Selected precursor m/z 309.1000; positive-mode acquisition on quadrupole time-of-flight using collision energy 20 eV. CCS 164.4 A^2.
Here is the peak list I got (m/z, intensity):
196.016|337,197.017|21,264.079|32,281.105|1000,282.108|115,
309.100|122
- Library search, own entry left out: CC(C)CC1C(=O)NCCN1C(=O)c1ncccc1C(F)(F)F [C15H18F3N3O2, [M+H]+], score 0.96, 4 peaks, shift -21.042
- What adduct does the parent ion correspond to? [M+H]+
- Formula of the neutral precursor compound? C11H15F3N4OS
- Give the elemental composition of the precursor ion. C11H16F3N4OS+
- Interpreted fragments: 281.105 C10H16F3N4S+; 264.079 C10H13F3N3S+; 196.016 C5H5F3N3S+
- Losses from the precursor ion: CO (carbon monoxide) to 281.105, CH3NO (formamide (or NH3 + CO)) to 264.079
- What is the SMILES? N1CCN(c2nc(C(F)(F)F)ns2)C(CC(C)C)C1=O
